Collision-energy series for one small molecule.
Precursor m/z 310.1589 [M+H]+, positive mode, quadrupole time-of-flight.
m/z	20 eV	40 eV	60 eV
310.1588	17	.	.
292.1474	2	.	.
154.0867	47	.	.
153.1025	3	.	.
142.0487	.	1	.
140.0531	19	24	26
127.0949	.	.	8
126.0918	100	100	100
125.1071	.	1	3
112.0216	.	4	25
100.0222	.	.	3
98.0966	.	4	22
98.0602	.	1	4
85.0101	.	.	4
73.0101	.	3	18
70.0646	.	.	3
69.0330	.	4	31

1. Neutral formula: C15H23N3O2S
2. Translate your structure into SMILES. CCC(NC(=O)C(CC)N1CCCC1=O)c1ncc(C)s1
